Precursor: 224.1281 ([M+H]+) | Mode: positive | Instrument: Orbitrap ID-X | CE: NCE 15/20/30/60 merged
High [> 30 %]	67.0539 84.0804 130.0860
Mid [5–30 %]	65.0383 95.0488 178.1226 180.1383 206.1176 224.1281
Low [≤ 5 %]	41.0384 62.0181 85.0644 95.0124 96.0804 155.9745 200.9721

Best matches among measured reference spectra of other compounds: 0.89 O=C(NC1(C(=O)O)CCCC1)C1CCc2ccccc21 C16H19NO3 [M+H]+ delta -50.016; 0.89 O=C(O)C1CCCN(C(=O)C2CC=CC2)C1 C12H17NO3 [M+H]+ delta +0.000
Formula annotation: C12H17NO3
What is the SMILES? O=C(NC1(C(=O)O)CCCC1)C1CC=CC1
